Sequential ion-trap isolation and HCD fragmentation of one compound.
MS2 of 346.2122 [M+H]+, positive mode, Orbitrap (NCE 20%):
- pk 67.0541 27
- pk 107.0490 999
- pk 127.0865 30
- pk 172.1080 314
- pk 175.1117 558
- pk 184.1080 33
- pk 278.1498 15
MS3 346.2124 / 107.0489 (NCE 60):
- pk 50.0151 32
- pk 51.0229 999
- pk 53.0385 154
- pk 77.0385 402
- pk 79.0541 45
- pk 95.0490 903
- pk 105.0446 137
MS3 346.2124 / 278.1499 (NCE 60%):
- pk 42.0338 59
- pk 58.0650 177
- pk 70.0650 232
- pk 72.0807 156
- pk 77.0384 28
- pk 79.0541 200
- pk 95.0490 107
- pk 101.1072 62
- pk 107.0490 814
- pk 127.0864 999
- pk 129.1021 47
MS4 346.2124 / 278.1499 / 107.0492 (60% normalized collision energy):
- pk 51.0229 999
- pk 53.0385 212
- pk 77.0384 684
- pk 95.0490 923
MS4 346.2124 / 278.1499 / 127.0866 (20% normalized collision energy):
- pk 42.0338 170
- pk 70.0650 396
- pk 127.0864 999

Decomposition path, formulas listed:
C19H28N3O3+, minus C12H21N3O2 gives C7H7O+
C19H28N3O3+, minus C5H8 gives C14H20N3O3+, minus C7H13N3O2 gives C7H7O+
C19H28N3O3+, minus C5H8 gives C14H20N3O3+, minus C8H9NO2 gives C6H11N2O+
1. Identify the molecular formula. C19H27N3O3
2. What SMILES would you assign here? CC1CN(C(=O)NCc2ccccc2OC2CCCC2)CC(=O)N1C
